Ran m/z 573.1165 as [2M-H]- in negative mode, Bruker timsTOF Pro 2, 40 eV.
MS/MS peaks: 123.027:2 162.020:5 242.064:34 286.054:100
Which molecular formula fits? C15H13NO3S. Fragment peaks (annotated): 286.054 C15H12NO3S-, 242.064 C14H12NOS-, 162.020 C8H4NO3-. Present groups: carboxylic acid, amide, benzene ring, thiophene. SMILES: O=C(O)c1cccc(NC(=O)c2cc3c(s2)CCC3)c1. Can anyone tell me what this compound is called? 3-{4H,5H,6H-cyclopenta[b]thiophene-2-amido}benzoic acid.
